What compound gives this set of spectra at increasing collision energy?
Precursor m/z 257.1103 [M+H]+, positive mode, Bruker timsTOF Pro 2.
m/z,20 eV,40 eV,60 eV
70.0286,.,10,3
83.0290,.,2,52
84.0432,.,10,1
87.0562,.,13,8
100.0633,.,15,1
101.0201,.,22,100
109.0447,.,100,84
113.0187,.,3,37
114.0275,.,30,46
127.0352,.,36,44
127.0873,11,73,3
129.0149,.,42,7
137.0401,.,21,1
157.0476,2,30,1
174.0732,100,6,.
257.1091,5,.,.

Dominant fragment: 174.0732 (C8H10F2NO+) at low energy, 101.0201 (C5H3F2+) at high energy.
1. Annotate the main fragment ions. 174.0732 C8H10F2NO+, 157.0476 C8H7F2O+, 137.0401 C8H6FO+, 129.0149 C6H3F2O+, 127.0873 C6H11N2O+, 127.0352 C7H5F2+, 114.0275 C6H4F2+, 113.0187 C6H3F2+
2. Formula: C12H14F2N2O2
3. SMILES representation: C=CCNC(=O)NCCOc1ccc(F)cc1F
